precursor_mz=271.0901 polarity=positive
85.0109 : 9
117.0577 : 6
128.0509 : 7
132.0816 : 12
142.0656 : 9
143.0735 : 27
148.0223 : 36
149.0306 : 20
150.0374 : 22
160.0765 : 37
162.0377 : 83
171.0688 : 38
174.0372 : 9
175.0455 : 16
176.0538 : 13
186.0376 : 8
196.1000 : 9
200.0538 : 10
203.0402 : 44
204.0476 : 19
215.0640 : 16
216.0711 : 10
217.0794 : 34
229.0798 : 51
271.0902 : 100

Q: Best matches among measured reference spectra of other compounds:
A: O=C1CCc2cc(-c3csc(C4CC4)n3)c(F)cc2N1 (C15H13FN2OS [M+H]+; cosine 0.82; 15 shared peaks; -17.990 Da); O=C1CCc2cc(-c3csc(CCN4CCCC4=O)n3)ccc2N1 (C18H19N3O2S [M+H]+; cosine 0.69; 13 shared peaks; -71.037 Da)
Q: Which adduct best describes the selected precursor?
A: [M+H]+
Q: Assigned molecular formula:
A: C15H14N2OS
Q: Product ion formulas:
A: 229.0798 C13H13N2S+, 217.0794 C12H13N2S+, 215.0640 C12H11N2S+
Q: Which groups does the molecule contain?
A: lactam; benzene ring; thiazole
Q: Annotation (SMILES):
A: O=C1CCc2cc(-c3csc(C4CC4)n3)ccc2N1
Q: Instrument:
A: Bruker timsTOF Pro 2
Q: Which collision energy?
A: 40 eV
Q: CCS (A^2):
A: 167.0
